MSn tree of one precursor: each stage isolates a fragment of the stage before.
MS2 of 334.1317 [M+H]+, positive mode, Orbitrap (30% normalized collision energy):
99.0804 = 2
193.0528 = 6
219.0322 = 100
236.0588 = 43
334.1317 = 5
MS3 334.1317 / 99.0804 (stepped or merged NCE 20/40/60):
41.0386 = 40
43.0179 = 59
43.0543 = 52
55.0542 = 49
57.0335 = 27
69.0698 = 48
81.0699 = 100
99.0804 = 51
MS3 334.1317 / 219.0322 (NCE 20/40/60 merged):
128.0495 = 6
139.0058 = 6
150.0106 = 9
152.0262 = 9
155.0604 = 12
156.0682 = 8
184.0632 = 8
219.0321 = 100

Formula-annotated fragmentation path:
C17H21ClN3O2+, minus C11H10ClN3O gives C6H11O+
C17H21ClN3O2+, minus C6H13NO gives C11H8ClN2O+
1. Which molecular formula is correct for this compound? C17H20ClN3O2
2. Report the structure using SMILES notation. Cc1c(C(=O)NC2(C)CCOCC2)cnn1-c1ccccc1Cl
